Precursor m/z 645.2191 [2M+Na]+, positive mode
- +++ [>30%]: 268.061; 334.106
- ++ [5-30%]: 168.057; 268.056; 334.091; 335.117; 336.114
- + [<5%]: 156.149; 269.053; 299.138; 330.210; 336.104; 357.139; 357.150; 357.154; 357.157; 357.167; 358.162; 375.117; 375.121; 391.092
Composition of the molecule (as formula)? C18H17NO4. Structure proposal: CCC(=O)Oc1cccc(N2C(=O)C3C4C=CC(C4)C3C2=O)c1. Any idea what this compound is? 3-{3,5-dioxo-4-azatricyclo[5.2.1.0,2,6]dec-8-en-4-yl}phenyl propanoate. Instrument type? Bruker timsTOF Pro 2. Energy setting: 20/40/60 eV combined. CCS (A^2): 243.1.
